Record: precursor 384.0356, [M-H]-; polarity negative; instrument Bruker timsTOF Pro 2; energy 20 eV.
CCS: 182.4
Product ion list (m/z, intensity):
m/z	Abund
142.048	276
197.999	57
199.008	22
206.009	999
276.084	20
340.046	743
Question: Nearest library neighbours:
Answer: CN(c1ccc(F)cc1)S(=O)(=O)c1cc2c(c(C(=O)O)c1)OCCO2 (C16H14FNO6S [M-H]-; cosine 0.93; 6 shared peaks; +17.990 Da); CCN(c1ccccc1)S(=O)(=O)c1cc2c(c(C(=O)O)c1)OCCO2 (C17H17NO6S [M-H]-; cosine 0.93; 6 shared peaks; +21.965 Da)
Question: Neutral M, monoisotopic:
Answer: 385.0432
Question: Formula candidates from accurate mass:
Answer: C16H13F2NO6S (-0.7 ppm), C9H8ClF4N9O2 (+0.8 ppm), C22H11NO4S (+5.2 ppm), C15H14F2N3O3PS (-8.5 ppm), C16H14ClF2N3O2S (-9.0 ppm); 180 CHNOPSFCl formulas within 10 ppm
Question: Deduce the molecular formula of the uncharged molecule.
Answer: C16H13F2NO6S
Question: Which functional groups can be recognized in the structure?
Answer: carboxylic acid, aniline nitrogen, sulfonamide, benzene ring, aryl fluoride
Question: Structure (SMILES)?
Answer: CN(c1ccc(F)c(F)c1)S(=O)(=O)c1cc2c(c(C(=O)O)c1)OCCO2
